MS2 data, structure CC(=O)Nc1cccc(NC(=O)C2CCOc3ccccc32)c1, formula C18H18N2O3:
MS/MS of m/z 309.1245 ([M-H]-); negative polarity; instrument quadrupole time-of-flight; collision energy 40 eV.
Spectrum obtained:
107.062 : 100.0 = C6H7N2-,
133.066 : 56.3 = C9H9O-,
133.041 : 47.9 = C7H5N2O-,
175.051 : 47.4 = C9H7N2O2-,
149.072 : 44.4 = C8H9N2O-,
159.046 : 14.5 = C10H7O2-,
131.051 : 6.2 = C9H7O-
CCS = 178.9
